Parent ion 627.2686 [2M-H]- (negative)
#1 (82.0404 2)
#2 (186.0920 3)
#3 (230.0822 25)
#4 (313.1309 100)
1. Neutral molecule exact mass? 314.1379
2. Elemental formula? C16H18N4O3
3. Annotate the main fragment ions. 313.1309 C16H17N4O3-; 230.0822 C13H12NO3-; 186.0920 C12H12NO-
4. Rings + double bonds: 10
5. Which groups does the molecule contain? carboxylic acid, amide, benzene ring
6. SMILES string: Cn1nncc1C(=O)NCC1CCCc2ccc(C(=O)O)cc21
7. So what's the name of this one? 8-{[(1-methyl-1H-1,2,3-triazol-5-yl)formamido]methyl}-5,6,7,8-tetrahydronaphthalene-2-carboxylic acid
8. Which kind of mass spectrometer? Bruker timsTOF Pro 2
9. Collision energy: 40 eV
10. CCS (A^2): 262.3
